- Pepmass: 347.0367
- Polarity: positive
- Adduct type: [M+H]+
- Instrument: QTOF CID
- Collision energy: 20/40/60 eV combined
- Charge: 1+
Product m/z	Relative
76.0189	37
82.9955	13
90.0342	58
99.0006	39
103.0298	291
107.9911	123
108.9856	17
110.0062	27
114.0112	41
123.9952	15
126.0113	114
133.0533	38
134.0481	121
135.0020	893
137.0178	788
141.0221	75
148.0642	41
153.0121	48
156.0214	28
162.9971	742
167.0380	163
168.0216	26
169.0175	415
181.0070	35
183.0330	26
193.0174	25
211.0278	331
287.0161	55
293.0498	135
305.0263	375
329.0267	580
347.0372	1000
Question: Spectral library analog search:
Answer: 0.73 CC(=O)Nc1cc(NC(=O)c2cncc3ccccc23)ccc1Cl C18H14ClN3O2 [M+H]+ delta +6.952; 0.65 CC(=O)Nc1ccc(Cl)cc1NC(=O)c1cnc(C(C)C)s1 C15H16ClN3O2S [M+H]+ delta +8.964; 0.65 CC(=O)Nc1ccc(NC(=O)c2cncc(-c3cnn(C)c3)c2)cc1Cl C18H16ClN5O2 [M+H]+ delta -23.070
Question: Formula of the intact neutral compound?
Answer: C15H11ClN4O2S
Question: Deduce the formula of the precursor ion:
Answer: C15H12ClN4O2S+
Question: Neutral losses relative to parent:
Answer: H2O (water) to 329.0267, C2H2O (ketene) to 305.0263
Question: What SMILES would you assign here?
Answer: CC(=O)Nc1cc(NC(=O)c2nc3cccnc3s2)ccc1Cl
